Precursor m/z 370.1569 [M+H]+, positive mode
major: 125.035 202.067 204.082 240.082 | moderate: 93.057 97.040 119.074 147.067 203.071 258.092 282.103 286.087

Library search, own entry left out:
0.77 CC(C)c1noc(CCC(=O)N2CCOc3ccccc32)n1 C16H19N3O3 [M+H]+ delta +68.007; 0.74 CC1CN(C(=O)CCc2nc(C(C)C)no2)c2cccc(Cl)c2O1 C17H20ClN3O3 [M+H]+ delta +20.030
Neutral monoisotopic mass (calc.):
369.1489
Formulas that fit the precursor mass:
C20H20FN3O3 (+2.0 ppm), C16H24F4NO2P (+4.2 ppm), C23H19N3O2 (+5.1 ppm); 77 CHNOPSFCl formulas within 10 ppm
Formula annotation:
C20H20FN3O3
Major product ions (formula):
258.092 C15H13FNO2+, 240.082 C15H11FNO+, 204.082 C12H11FNO+, 202.067 C12H9FNO+, 147.067 C9H9NO+, 125.035 C5H5N2O2+, 97.040 C4H5N2O+, 93.057 C6H7N+
Ring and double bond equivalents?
12
In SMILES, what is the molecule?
CC(C)c1noc(CCC(=O)Nc2ccc(Oc3cccc(F)c3)cc2)n1
Which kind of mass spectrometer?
Bruker timsTOF Pro 2
Which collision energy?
40 eV
Collision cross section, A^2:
198.9
